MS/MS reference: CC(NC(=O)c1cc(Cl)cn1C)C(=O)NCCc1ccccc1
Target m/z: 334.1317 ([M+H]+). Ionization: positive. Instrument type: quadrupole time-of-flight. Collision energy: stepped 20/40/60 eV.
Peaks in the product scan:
{"mz": [219.114, 213.043, 185.048, 142.006, 122.097, 114.011, 105.071, 87.000, 78.035], "intensity": [3, 14, 26, 100, 11, 10, 21, 5, 3], "ion": ["", "C9H10ClN2O2+", "C8H10ClN2O+", "C6H5ClNO+", "C8H12N+", "C5H5ClN+", "C8H9+", "", "C5H4N+"]}
Ion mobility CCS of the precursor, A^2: 255.5
